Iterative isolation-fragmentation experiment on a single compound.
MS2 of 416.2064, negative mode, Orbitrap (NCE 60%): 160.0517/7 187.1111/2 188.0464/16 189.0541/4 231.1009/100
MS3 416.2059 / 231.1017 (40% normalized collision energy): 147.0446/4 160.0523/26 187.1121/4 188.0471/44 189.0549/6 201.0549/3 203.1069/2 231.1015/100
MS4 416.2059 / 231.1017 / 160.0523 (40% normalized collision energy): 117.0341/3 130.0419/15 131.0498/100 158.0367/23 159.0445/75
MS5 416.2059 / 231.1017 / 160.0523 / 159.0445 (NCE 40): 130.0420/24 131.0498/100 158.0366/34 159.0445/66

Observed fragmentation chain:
C23H30NO6-, minus C9H15NO3 gives C14H15O3-, minus C4H7O gives C10H8O2-, minus H gives C10H7O2-
Which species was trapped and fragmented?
[M-H]-
From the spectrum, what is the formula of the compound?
C23H31NO6
What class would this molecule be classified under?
Organic acids and derivatives / Carboxylic acids and derivatives
Library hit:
EiM07-16987
Give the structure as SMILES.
CCCCc1cc(=O)oc2c(C)c(OC(C)C(=O)NC(CC(C)C)C(=O)O)ccc12
